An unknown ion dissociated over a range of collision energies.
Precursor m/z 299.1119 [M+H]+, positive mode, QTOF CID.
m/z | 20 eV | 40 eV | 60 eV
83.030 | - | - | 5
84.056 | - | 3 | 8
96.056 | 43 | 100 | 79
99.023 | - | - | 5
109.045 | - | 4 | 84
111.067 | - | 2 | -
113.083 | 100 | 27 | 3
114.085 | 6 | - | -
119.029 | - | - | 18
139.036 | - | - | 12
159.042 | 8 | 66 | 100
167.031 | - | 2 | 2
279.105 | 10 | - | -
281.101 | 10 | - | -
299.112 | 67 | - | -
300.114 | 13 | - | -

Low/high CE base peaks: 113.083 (C4H9N4+) / 159.042 (C8H6F3+).
Question: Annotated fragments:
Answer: 159.042 C8H6F3+, 139.036 C8H5F2+, 119.029 C8H4F+, 113.083 C4H9N4+, 109.045 C7H6F+, 96.056 C4H6N3+
Question: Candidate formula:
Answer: C13H13F3N4O
Question: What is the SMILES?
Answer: Cc1nc(CNC(=O)Cc2cccc(C(F)(F)F)c2)n[nH]1
